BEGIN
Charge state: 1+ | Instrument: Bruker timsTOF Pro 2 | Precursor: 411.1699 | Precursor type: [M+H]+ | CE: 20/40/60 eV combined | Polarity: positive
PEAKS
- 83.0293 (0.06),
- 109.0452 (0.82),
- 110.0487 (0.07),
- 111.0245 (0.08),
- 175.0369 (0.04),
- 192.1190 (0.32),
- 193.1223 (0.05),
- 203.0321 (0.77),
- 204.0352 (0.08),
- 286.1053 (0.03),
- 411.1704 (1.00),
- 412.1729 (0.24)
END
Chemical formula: C21H22F4N2O2
Which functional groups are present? amide, tertiary amine, benzene ring, piperidine, trifluoromethyl, aryl fluoride
Structure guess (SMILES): O(CC(F)(F)F)c1ccc(C(=O)NC2CCN(Cc3ccccc3F)CC2)cc1
